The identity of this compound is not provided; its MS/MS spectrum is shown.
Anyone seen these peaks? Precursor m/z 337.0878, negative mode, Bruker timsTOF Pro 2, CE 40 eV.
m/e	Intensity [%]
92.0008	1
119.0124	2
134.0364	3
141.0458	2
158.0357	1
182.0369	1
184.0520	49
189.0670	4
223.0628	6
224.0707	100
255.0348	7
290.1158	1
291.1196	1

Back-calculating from [M-H]-, 337.0878 + 1.0073 yields a neutral mass of 338.0951 Da.
93 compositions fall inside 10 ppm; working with C16H14N6OS (+0.3 ppm; RDBE 13).
Explained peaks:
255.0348 C12H7N4OS-, loss of C4H6N2
224.0707 C12H8N4O-, loss of C4H5N2S
223.0628 C12H7N4O-, loss of C4H6N2S
Candidate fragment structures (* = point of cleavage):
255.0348 *SCc1nc2c(cnn2-c2ccccc2)c(=O)[nH]1
224.0707 *Cc1nc2c(cnn2-c2ccccc2)c(=O)[nH]1
223.0628 *Cc1nc2c(cnn2-c2ccccc2)c(=O)[nH]1
Answer: C16H14N6OS, c1(-n2ncc3c(=O)[nH]c(CSc4nccn4C)nc32)ccccc1
